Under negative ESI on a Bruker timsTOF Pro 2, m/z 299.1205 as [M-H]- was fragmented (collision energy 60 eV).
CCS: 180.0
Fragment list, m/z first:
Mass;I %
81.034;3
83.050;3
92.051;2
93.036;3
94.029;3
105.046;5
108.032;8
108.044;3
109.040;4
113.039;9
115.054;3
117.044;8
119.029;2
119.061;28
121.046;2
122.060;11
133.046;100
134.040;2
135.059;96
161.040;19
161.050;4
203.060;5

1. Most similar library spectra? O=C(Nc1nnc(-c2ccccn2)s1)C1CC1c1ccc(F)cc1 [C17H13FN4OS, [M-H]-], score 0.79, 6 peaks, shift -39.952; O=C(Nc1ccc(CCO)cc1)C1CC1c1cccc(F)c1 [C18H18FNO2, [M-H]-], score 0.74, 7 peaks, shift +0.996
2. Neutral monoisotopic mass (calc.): 300.1274
3. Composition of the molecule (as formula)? C17H17FN2O2
4. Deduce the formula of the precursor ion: C17H16FN2O2-
5. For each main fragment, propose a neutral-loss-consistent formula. 133.046 C9H6F-; 122.060 C7H8NO-; 119.061 C7H7N2-
6. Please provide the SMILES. C1(c2ccc(F)cc2)CC1C(=O)Nc1noc2c1CCCC2
